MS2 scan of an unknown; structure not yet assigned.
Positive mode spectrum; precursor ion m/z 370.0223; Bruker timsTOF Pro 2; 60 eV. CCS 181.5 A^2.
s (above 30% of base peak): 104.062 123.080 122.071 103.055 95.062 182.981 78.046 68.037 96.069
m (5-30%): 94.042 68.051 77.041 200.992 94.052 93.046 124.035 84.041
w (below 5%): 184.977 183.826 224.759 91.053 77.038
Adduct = [M+H]+
Neutral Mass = 369.0147
Precursor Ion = C14H17BrN3O2S+
Fragments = 182.981 C8H8Br+; 122.071 C6H8N3+; 104.062 C8H8+; 103.055 C8H7+; 95.062 C5H7N2+
Formula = C14H16BrN3O2S
Rdbe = 8
Groups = aniline nitrogen; sulfonamide; benzene ring; pyrazole; aryl bromide
Smiles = Cc1cc(S(=O)(=O)N2CCCc3n[nH]cc32)c(C)cc1Br
